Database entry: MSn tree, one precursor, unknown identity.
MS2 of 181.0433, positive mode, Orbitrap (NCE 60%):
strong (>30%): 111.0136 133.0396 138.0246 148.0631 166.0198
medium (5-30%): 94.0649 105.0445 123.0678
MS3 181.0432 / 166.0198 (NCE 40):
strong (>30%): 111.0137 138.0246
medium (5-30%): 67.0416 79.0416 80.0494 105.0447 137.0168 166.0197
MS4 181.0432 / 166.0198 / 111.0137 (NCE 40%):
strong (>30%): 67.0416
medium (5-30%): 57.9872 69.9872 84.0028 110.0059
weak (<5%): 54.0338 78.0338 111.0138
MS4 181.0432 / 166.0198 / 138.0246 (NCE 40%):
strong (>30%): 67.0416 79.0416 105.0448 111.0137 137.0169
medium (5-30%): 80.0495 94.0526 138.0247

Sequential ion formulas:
C8H9N2OS+, minus CH3 gives C7H6N2OS+, minus C2HNO gives C5H5NS+
C8H9N2OS+, minus CH3 gives C7H6N2OS+, minus CO gives C6H6N2S+
{"adduct": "[M+H]+", "formula": "C8H8N2OS", "class": "Benzimidazoles", "smiles": "COc1ccc2[nH]c(=S)[nH]c2c1"}
